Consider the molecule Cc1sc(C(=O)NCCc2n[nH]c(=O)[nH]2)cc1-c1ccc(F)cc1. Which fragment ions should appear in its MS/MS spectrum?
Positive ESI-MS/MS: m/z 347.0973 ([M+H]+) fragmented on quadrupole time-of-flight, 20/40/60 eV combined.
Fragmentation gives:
mass=219.028;height=100 C12H8FOS+
mass=147.061;height=29
mass=221.025;height=6
mass=146.054;height=4
mass=347.099;height=4 C16H16FN4O2S+
mass=127.055;height=3
mass=191.033;height=2 C11H8FS+
mass=112.051;height=2
